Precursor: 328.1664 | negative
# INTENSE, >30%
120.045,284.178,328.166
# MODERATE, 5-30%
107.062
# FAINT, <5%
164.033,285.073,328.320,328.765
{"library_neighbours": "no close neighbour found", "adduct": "[M-H]-", "candidate_formulas": "C18H23N3O3 (-0.8 ppm), C13H24ClN7O (+1.8 ppm), C15H30ClF2NS (-5.7 ppm), C10H28ClN7OS (-8.4 ppm), C18H23F4N (-9.1 ppm); 35 CHNOPSFCl formulas within 10 ppm", "formula": "C18H23N3O3", "precursor_ion": "C18H22N3O3-", "smiles": "Cc1nn(C(C)(C)C)cc1C(C)NC(=O)c1cccc(C(=O)O)c1", "instrument": "Bruker timsTOF Pro 2", "collision_energy": "20/40/60 eV combined", "ccs": "203.4"}
